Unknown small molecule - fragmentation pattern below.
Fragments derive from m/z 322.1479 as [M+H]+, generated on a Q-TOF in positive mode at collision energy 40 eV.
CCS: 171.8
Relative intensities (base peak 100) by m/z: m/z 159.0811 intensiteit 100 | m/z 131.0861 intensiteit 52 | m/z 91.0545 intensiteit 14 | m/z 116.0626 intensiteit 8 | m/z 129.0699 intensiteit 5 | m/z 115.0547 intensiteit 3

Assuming [M+H]+, what neutral mass results? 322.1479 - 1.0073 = 321.1406 Da.
Filtering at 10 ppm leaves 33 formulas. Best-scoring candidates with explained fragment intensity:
C17H21ClFN3 -0.6 ppm, 100%
C15H17F2N5O +1.6 ppm, 100%
C17H23NO3S +2.4 ppm, 100%
C14H19N5O4 -9.6 ppm, 100%
Tie-break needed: C17H23NO3S = C14H19N5O4 on fragment coverage. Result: C17H23NO3S (+2.4 ppm, RDBE 7).
Key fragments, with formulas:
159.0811 C11H11O+, loss of C6H13NO2S
131.0861 C10H11+, loss of C7H13NO3S
129.0699 C10H9+, loss of C7H15NO3S
116.0626 C9H8+, loss of C8H16NO3S
115.0547 C9H7+, loss of C8H17NO3S
91.0545 C7H7+, loss of C10H17NO3S; benzyl/tropylium
The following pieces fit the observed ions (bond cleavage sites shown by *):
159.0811 *C(=O)c1ccc(C)c2c1CCC2
131.0861 *c1ccc(C)c2c1CCC2
129.0699 *c1ccc(C)c2c1CCC2
116.0626 *c1ccc(*)c2c1CCC2
Name: N-cyclopropyl-N-(2-methanesulfonylethyl)-7-methyl-2,3-dihydro-1H-indene-4-carboxamide; Formula: C17H23NO3S; SMILES: C1(N(CCS(C)(=O)=O)C(=O)c2ccc(C)c3c2CCC3)CC1
